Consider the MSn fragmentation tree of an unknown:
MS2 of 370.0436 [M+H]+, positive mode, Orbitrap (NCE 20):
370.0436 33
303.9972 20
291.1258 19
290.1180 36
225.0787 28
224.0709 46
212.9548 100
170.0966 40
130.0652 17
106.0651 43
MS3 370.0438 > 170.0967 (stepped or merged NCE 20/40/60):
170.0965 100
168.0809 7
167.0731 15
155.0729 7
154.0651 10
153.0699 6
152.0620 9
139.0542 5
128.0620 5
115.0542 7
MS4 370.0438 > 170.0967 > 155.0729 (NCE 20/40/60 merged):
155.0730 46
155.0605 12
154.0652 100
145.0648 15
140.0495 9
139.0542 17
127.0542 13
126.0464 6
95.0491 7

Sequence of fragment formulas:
C19H17BrNO2+ -(C7H5BrO2)-> C12H12N+ -(CH3)-> C11H9N+
Formula	C19H16BrNO2
Smiles	Brc1cc2c(cc1C1Nc3ccccc3C3C=CCC31)OCO2
